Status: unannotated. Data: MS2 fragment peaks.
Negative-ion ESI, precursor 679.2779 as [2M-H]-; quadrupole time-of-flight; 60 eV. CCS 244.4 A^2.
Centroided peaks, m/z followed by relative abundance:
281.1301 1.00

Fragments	281.1301 C17H17N2O2-
Formula	C19H20N2O4
Rdbe	11
Groups	carboxylic acid; amide; aniline nitrogen; benzene ring
Smiles	CN1CCCN(C(=O)c2ccc(OCC(=O)O)cc2)c2ccccc21
